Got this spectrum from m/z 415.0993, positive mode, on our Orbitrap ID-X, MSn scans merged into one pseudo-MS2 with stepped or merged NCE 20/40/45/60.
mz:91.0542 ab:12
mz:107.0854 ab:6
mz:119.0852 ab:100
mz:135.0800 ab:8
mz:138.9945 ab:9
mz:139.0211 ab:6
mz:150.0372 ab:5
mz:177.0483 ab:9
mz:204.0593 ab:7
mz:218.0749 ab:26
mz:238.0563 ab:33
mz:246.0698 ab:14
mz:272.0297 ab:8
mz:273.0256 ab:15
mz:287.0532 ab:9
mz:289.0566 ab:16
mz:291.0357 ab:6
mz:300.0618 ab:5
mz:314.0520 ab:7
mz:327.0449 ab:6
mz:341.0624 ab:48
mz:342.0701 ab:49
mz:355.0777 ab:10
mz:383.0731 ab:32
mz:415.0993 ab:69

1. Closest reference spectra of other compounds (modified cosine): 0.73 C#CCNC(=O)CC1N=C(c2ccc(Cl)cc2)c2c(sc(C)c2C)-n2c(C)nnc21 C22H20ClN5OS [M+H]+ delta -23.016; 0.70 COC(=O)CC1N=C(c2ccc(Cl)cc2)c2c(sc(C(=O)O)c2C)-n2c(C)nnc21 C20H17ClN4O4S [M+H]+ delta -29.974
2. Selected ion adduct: [M+H]+
3. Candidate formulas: C20H25Cl2O3P (+0.5 ppm), C20H19ClN4O2S (+0.7 ppm), C22H16F2O6 (+1.3 ppm), C13H22Cl2FN6O2P (+4.2 ppm); 135 CHNOPSFCl formulas within 5 ppm
4. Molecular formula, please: C20H19ClN4O2S
5. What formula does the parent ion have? C20H20ClN4O2S+
6. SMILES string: COC(=O)CC1N=C(c2ccc(Cl)cc2)c2c(sc(C)c2C)-n2c(C)nnc21
